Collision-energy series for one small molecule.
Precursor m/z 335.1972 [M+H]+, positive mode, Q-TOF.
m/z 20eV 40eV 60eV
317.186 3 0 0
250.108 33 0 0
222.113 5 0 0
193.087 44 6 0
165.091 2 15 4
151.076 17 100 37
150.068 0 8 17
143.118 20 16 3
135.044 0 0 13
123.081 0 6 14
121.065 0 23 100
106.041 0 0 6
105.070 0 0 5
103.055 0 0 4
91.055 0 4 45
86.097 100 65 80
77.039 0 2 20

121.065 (C8H9O+) becomes the base peak at high energy, while 86.097 (C5H12N+) holds that role at low energy.
{"formula": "C18H26N2O4", "smiles": "COc1ccc(OC)c(CCC(=O)NCC(=O)N2CCCCC2)c1", "name": "3-(2,5-dimethoxyphenyl)-N-[2-oxo-2-(piperidin-1-yl)ethyl]propanamide"}
